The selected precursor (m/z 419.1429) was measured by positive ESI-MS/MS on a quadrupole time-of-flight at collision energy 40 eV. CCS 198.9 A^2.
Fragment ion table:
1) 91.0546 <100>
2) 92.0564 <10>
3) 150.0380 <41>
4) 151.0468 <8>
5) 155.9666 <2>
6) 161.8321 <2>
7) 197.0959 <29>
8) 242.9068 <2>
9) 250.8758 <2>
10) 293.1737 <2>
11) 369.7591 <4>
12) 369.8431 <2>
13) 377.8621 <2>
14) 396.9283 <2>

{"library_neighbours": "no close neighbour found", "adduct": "[M+H]+", "formula": "C24H22N2O3S", "fragments": "197.0959 C14H13O+; 151.0468 C8H9NS+; 150.0380 C8H8NS+; 91.0546 C7H7+", "diagnostic_ions": "91.0546 = benzyl/tropylium", "smiles": "O=C(CN1C(=O)CSc2ccccc21)NCc1ccc(OCc2ccccc2)cc1"}
